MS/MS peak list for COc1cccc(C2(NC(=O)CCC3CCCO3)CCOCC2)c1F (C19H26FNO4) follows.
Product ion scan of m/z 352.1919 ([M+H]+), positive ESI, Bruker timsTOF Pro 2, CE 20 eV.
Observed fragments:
BEGIN PEAKS
	pic 83.0494 / 34
	pic 127.0761 / 1000
	pic 139.0563 / 32
	pic 144.1026 / 750
	pic 165.0720 / 136
	pic 179.0875 / 25
	pic 191.0870 / 95
	pic 209.0980 / 531
	pic 352.1917 / 52
END PEAKS
CCS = 181.3
